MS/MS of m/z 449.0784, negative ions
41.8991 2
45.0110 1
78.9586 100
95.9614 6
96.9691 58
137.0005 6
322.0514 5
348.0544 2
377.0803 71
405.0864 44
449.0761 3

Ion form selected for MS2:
[M-H]-
Monoisotopic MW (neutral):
450.0853
Formula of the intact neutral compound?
C17H16FN6O6P
What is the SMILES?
Cn1nnc(-c2ccc(-c3ccc(N4CC(COP(=O)(O)O)OC4=O)cc3F)cn2)n1
Which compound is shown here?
Tedizolid phosphate
MS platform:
Orbitrap ID-X
Collision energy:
stepped or merged NCE 15/20/60
